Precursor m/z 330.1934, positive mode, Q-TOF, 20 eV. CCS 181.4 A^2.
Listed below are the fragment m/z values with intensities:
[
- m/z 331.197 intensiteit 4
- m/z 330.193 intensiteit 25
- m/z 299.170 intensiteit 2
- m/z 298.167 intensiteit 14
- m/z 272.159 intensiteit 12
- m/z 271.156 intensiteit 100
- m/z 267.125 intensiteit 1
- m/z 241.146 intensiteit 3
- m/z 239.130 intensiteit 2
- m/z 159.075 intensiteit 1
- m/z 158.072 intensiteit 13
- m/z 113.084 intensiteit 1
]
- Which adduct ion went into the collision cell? [M+H]+
- Neutral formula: C17H23N5O2
- Please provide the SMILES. CNC(=O)C1(COC)CCCN1Cc1cnn(-c2ccccc2)n1
- What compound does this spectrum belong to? 2-(methoxymethyl)-N-methyl-1-[(2-phenyl-2H-1,2,3-triazol-4-yl)methyl]pyrrolidine-2-carboxamide
